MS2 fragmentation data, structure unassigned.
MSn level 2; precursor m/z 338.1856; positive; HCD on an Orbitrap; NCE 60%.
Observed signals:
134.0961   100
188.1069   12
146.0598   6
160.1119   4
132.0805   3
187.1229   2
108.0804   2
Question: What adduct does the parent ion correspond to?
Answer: [M+H]+
Question: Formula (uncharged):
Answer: C20H23N3O2
Question: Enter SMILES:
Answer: c1cc(N2CCC(NC(=O)Nc3ccccc3C)C2=O)cc(C)c1C
Question: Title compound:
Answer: 3-[1-(3,4-DIMETHYLPHENYL)-2-OXOPYRROLIDIN-3-YL]-1-(2-METHYLPHENYL)UREA
